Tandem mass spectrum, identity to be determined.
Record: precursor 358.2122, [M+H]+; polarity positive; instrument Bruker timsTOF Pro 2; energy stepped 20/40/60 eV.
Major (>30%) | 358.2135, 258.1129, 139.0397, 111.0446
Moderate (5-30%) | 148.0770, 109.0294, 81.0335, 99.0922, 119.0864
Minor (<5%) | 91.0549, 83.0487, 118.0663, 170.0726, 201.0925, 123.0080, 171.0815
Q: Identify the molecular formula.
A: C20H27N3O3
Q: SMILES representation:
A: COCc1ccc(C(=O)NCc2ccc(CN3CCN(C)CC3)cc2)o1
